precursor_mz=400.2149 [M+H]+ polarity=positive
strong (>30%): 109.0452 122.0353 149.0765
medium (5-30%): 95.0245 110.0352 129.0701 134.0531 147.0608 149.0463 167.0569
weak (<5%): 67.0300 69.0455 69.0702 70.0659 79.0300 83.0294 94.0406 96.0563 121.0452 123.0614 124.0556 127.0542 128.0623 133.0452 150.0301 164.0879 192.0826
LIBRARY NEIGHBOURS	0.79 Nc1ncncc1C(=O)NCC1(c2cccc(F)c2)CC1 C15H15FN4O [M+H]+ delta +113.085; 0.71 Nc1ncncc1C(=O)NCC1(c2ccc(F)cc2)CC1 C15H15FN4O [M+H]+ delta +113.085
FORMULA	C21H26FN5O2
FRAGMENTS	167.0569 C6H7N4O2+; 149.0765 C10H10F+; 134.0531 C9H7F+; 129.0701 C10H9+; 122.0353 C5H4N3O+; 110.0352 C4H4N3O+; 109.0452 C7H6F+; 95.0245 C4H3N2O+
SMILES	O=C(Cn1cc(NC(=O)N2CCCC2c2ccc(F)cc2)cn1)NC1CCCC1
INSTRUMENT	Bruker timsTOF Pro 2
COLLISION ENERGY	60 eV
CCS	208.5
